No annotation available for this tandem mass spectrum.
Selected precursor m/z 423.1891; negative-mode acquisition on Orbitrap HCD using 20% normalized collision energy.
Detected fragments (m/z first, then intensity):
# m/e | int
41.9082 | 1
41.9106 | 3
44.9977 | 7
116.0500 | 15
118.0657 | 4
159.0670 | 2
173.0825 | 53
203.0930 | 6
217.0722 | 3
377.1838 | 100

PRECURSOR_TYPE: [M+HCOO]-
What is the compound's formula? C19H22N8O
Give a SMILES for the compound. Cc1ccc(-c2nnn(CC(=O)NC3CCCN(c4cccnn4)C3)n2)cc1
